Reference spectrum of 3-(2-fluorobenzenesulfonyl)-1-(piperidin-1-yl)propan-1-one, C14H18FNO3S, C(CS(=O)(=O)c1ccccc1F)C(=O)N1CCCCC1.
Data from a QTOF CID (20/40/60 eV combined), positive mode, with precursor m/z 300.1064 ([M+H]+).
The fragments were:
84.081 : 8
86.097 : 73
112.076 : 4
115.002 : 23
140.108 : 100
142.997 : 63
215.018 : 3
300.107 : 82
Ion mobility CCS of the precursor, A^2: 164.1
